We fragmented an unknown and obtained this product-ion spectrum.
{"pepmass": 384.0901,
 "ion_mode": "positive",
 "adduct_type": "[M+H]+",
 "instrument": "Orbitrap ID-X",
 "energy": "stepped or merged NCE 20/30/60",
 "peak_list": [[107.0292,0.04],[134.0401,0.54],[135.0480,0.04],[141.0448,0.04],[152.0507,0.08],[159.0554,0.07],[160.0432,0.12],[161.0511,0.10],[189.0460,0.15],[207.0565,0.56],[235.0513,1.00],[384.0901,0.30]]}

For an [M+H]+ ion, the uncharged species has mass 384.0901 - 1.0073 = 383.0828 Da.
Formula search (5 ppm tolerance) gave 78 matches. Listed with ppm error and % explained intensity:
C18H11F2N5O3 -0.4 ppm, 100%
C14H15F5N3O2P +1.6 ppm, 100%
C19H15FN3O3P -1.8 ppm, 100%
C13H12ClF2N9O +1.8 ppm, 100%
C20H15ClFN3O2 -2.2 ppm, 100%
On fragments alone C20H15ClFN3O2 and C18H11F2N5O3 are a draw. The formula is C20H15ClFN3O2 (-2.2 ppm, RDBE 14).
Proposed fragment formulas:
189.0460 C10H6FN2O+, loss of C10H10ClNO
161.0511 C9H6FN2+, loss of C11H10ClNO2
160.0432 C9H5FN2+, loss of C11H11ClNO2
141.0448 C9H5N2+, loss of C11H11ClFNO2
These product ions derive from O=C(c1nn(-c2ccc(F)cc2)ccc1=O)N1CCCc2cc(Cl)ccc21, molecular formula C20H15ClFN3O2.
